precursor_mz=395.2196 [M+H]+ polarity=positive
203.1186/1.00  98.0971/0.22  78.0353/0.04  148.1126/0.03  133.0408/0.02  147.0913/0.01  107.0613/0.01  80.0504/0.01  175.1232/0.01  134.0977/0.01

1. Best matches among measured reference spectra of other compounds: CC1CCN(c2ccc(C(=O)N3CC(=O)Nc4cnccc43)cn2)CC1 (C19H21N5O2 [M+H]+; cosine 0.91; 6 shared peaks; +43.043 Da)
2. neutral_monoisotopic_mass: 394.2117
3. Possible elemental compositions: C16H29F3N6S (-0.8 ppm), C21H26N6O2 (+1.5 ppm), C13H27F5N6O2 (+1.9 ppm); 66 CHNOPSFCl formulas within 10 ppm
4. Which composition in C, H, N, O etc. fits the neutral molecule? C21H26N6O2
5. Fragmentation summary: 203.1186 C12H15N2O+, 98.0971 C6H12N+, 78.0353 C5H4N+
6. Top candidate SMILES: CC1CCN(c2ccc(C(=O)Nc3cccnc3N3CCNC(=O)C3)cn2)CC1
7. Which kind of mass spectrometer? Bruker timsTOF Pro 2
8. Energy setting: 60 eV
9. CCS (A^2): 206.1
